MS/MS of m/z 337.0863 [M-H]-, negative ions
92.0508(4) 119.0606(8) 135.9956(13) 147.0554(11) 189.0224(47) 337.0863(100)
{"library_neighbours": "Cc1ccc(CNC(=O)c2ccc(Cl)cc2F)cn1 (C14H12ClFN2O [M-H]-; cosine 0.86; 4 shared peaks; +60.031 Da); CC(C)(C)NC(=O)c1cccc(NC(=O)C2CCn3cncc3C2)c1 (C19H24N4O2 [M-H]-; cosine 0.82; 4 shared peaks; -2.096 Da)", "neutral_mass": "338.0934", "formula": "C18H15ClN4O", "smiles": "Cc1cncc(CNC(=O)c2ccnc(-c3ccc(Cl)cc3)n2)c1", "instrument": "Bruker timsTOF Pro 2", "collision_energy": "stepped 20/40/60 eV", "ccs": "188.0"}
